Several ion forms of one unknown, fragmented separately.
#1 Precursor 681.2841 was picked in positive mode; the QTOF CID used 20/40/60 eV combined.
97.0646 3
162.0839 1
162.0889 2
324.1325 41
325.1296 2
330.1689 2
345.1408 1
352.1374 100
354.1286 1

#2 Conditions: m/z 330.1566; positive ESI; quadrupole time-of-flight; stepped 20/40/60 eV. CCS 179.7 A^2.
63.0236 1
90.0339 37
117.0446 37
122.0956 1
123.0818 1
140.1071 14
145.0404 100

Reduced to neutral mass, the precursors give 329.1474 from 681.2841 as [2M+Na]+, 329.1493 from 330.1566 as [M+H]+.
{"formula": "C16H19N5O3", "fragments": "from the [M+H]+ precursor, 140.1071 C8H14NO+; 90.0339 C6H4N+", "name": "3-{1-[3-(1H-1,2,3,4-tetrazol-1-yl)benzoyl]piperidin-2-yl}propanoic acid", "smiles": "O=C(O)CCC1CCCCN1C(=O)c1cccc(-n2cnnn2)c1"}
